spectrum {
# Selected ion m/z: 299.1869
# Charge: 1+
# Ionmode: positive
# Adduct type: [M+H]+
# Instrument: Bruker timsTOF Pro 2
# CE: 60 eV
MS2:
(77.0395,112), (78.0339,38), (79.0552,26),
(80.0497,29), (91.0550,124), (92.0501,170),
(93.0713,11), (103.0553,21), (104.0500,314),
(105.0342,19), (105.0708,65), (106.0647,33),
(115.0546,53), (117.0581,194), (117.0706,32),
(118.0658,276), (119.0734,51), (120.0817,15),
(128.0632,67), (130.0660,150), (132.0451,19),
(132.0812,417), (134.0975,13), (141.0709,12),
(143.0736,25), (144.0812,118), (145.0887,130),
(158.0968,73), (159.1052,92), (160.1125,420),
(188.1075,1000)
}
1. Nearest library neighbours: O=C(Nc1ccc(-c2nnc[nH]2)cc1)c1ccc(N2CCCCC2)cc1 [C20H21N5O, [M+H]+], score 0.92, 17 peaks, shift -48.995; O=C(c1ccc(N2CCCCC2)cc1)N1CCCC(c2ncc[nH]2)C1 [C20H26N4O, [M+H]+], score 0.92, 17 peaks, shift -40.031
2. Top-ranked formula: C17H22N4O
3. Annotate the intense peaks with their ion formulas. 188.1075 C12H14NO+; 160.1125 C11H14N+; 132.0812 C9H10N+; 130.0660 C9H8N+; 118.0658 C8H8N+; 117.0581 C8H7N+; 104.0500 C7H6N+; 92.0501 C6H6N+
4. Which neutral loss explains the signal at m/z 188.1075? C5H9N3
5. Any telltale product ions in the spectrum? 77.0395 = phenyl
6. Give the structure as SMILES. CN(Cc1ncc[nH]1)C(=O)c1ccc(N2CCCCC2)cc1
7. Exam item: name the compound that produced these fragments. N-[(1H-imidazol-2-yl)methyl]-N-methyl-4-(piperidin-1-yl)benzamide
